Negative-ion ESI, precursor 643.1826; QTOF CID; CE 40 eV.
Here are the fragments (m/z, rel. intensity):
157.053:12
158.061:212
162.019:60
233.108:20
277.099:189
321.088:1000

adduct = [2M-H]-
neutral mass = 322.0954
formula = C18H14N2O4
fragments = 321.088 C18H13N2O4-, 277.099 C17H13N2O2-, 162.019 C8H4NO3-, 158.061 C10H8NO-
smiles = O=C(Cc1cc(-c2ccccc2)on1)Nc1cccc(C(=O)O)c1
